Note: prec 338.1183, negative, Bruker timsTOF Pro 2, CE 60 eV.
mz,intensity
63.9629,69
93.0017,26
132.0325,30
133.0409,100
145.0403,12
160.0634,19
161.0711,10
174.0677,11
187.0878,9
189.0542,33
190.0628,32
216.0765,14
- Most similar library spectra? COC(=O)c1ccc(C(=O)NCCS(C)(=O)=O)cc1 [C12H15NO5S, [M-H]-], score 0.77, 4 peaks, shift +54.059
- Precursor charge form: [M-H]-
- Monoisotopic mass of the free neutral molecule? 339.1253
- Formula: C15H21N3O4S
- Note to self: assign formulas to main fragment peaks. 216.0765 C11H10N3O2-; 190.0628 C9H8N3O2-; 133.0409 C7H5N2O-; 93.0017 C2H5O2S-; 63.9629 O2S-
- SMILES: CCn1c(=O)[nH]c2ccc(C(=O)N(C)CCS(=O)(=O)CC)cc21
